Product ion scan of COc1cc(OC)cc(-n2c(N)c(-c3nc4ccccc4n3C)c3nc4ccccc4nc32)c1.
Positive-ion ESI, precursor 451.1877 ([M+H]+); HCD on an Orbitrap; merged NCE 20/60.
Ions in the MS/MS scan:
mz: [119.060,133.076,261.077,284.093,289.072,298.109,300.112,303.088,304.095,313.120,318.111,351.135,365.151,393.146,421.141,435.157,436.164,451.188]
intensity: [7,16,4,6,5,27,3,13,8,3,22,5,3,6,5,10,4,100]
